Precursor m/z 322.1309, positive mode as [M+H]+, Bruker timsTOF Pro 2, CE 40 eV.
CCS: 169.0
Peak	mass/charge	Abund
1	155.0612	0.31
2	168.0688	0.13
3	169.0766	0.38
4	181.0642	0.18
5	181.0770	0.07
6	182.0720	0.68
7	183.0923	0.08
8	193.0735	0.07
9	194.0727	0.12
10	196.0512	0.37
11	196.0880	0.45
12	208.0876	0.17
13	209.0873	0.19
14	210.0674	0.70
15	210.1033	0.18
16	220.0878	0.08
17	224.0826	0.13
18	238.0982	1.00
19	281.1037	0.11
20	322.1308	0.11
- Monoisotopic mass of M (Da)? 321.1226
- Which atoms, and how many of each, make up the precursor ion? C17H16N5O2+
- Fragment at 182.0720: C11H8N3+
- Suggest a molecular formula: C17H15N5O2
- Rings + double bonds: 13
- Translate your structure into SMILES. Cc1nnc(C2CN(c3c(C#N)cnc4ccccc34)CCO2)o1
